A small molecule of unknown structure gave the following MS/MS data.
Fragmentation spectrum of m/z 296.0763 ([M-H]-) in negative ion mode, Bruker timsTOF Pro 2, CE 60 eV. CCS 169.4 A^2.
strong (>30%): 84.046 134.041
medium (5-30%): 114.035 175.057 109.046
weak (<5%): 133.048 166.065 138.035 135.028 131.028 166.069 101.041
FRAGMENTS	175.057 C11H8FO-; 134.041 C8H5FN-; 114.035 C8H4N-; 109.046 C7H6F-; 84.046 C4H6NO-
FORMULA	C14H16FNO3S
RDBE	7
SMILES	CSCc1cc(F)ccc1CNC(=O)C1(C(=O)O)CC1
